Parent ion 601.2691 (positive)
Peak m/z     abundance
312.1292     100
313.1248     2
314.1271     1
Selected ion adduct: [2M+Na]+. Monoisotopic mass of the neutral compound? 289.1402. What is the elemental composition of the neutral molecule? C13H18F3N3O. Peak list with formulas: 312.1292 C13H18F3N3NaO+. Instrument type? Bruker timsTOF Pro 2. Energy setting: 20 eV. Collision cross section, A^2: 244.3.
